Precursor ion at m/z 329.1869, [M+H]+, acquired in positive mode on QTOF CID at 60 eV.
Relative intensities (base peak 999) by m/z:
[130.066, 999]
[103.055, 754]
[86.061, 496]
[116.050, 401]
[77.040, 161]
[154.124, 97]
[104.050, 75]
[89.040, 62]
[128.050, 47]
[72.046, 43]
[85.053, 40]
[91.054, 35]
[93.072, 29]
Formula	C19H24N2O3
Smiles	c1cc(C#N)ccc1CCC(=O)N1CCOCC1C1CCCC1O
